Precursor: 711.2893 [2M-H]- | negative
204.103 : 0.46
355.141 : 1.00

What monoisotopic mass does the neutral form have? 356.1485
Best-fit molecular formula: C18H20N4O4
Proposed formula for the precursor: C36H39N8O8-
Annotated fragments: 355.141 C18H19N4O4-, 204.103 C12H14NO2-
Structure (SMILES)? COc1cc(NC(=O)N2CCC(c3ccccc3C(=O)O)CC2)ncn1
Instrument: Bruker timsTOF Pro 2
Collision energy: 20 eV
CCS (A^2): 271.4
